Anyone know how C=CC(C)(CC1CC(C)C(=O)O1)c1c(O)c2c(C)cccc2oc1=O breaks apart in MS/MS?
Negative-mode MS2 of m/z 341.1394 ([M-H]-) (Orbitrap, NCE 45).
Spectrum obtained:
data <- data.frame(mz = c(175.0396, 185.0966, 228.0784, 131.0499, 107.0499, 227.0705, 229.0860, 130.0421, 169.0656, 253.0858, 184.0888, 253.1586),
  intensity = c(100, 34, 21, 14, 11, 5, 5, 5, 5, 4, 3, 3),
  assignment = c("C10H7O3-", "C13H13O-", "C14H12O3-", "C9H7O-", "C7H7O-", "C14H11O3-", "C14H13O3-", "C9H6O-", "C12H9O-", "C16H13O3-", "C13H12O-", "C18H21O-"))
